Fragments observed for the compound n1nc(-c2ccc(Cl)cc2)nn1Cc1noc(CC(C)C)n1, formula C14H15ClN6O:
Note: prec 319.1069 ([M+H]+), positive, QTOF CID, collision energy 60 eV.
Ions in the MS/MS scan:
mz:67.042, RelativeIntensity:0.05
mz:74.015, RelativeIntensity:0.06
mz:75.023, RelativeIntensity:0.12
mz:102.034, RelativeIntensity:0.19
mz:109.089, RelativeIntensity:0.06
mz:111.000, RelativeIntensity:0.77
mz:138.011, RelativeIntensity:1.00
mz:139.005, RelativeIntensity:0.05
